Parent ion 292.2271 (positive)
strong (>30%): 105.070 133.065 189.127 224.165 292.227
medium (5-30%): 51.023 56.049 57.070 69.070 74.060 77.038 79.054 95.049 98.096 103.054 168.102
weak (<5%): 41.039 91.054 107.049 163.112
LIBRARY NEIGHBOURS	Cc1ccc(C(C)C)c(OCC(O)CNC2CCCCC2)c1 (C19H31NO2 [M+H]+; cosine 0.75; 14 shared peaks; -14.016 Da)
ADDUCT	[M+H]+
FORMULA	C18H29NO2
GROUPS	alcohol; secondary amine; benzene ring
SMILES	CC(C)(C)c1ccc(OCC(O)CNC2CCCC2)cc1
INSTRUMENT	Orbitrap ID-X, MSn scans merged into one pseudo-MS2
COLLISION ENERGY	NCE 20/40/45/60 merged
